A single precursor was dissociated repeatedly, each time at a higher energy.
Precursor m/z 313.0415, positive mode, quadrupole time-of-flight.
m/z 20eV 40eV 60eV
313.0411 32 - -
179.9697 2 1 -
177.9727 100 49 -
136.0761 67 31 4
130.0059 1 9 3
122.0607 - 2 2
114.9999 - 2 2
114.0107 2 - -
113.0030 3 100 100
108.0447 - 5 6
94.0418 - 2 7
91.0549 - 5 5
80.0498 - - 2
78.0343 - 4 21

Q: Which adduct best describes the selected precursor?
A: [M+H]+
Q: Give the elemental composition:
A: C13H13ClN2O3S
Q: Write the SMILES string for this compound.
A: CCN(c1ccc(O)cc1)S(=O)(=O)c1cncc(Cl)c1
